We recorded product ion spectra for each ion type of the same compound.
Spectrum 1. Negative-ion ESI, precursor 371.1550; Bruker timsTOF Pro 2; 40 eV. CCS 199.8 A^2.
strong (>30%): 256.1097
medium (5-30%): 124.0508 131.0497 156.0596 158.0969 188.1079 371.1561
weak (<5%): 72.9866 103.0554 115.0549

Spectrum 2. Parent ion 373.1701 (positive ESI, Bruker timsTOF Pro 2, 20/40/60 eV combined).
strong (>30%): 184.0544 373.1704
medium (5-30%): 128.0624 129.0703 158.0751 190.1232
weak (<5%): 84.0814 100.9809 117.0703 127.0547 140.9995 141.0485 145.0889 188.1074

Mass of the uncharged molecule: 372.1623 from 371.1550 as [M-H]-; 372.1628 from 373.1701 as [M+H]+.
formula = C19H24N4O2S
fragments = from the [M-H]- precursor, 188.1079 C12H14NO-, 158.0969 C11H12N-, 156.0596 C6H10N3S-, 131.0497 C9H7O-
smiles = O1CCN(C(=O)Nc2nnc(CCCC)s2)CC12CCc1ccccc12
